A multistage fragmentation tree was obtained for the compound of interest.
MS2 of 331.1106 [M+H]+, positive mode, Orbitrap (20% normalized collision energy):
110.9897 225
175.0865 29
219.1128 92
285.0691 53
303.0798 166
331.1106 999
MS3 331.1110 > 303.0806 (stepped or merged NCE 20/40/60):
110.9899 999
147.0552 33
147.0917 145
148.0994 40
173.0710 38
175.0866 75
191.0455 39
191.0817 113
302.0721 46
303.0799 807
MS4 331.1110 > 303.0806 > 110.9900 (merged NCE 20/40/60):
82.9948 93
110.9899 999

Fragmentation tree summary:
C17H19N2O3S+ -(C2H4)-> C15H15N2O3S+ -(C10H12N2O2)-> C5H3OS+
formula	C17H18N2O3S
smiles	CCOC(=O)Nc1ccc2c(c1)CCCN2C(=O)c1cccs1
